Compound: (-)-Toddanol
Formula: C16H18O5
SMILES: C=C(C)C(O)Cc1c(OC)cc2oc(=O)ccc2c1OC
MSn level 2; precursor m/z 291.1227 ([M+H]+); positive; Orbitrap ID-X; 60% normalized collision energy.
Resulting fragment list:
m, 5-30%: 91.054	105.070	117.070	121.064	131.049	133.064	135.080	145.065	147.044	149.059	161.059	174.067	175.039	175.075	177.054	189.054	190.062
s, >30%: 191.070	205.049	219.065
